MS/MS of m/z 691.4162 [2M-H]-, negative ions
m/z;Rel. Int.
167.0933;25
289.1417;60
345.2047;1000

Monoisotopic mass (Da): 346.2117. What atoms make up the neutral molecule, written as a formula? C17H26N6O2. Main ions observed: 345.2047 C17H25N6O2-, 289.1417 C13H17N6O2-. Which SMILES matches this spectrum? c1nn(C(C)(C)C)c(CC)c1C(=O)N1CCC(c2nc(=O)[nH][nH]2)CC1. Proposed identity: 5-[1-(1-tert-butyl-5-ethyl-1H-pyrazole-4-carbonyl)piperidin-4-yl]-2,3-dihydro-1H-1,2,4-triazol-3-one. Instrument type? Bruker timsTOF Pro 2. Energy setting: 20/40/60 eV combined. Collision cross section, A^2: 271.4.
